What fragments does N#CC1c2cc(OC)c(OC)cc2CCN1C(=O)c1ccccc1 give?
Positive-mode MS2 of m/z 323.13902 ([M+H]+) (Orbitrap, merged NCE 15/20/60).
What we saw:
105.03302 100 C7H5O+
296.12804 97 C18H18NO3+
95.04868 19 C6H7O+
323.13657 5
165.05420 4
77.03821 3 C6H5+
